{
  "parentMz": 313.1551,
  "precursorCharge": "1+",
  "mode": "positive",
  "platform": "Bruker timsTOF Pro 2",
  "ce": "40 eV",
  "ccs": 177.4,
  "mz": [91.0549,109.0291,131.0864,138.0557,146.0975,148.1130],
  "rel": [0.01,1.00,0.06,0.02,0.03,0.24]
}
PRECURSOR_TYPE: [M+H]+. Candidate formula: C18H20N2O3. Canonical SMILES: Cc1occc1C(=O)NCC(=O)N1Cc2ccccc2CC1C. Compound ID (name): 2-methyl-N-[2-(3-methyl-1,2,3,4-tetrahydroisoquinolin-2-yl)-2-oxoethyl]furan-3-carboxamide.
